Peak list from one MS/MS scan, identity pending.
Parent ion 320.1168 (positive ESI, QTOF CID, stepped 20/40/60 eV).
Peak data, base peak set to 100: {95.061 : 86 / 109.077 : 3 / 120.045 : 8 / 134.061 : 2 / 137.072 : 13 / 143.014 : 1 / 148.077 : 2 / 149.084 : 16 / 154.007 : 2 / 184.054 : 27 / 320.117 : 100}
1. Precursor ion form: [M+H]+
2. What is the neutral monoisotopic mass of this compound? 319.1088
3. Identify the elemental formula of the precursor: C16H19ClN3O2+
4. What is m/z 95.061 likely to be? C5H7N2+
5. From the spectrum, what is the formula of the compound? C16H18ClN3O2
6. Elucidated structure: N1(C(=O)CCc2cnn(C)c2)CC(C)Oc2c(Cl)cccc21
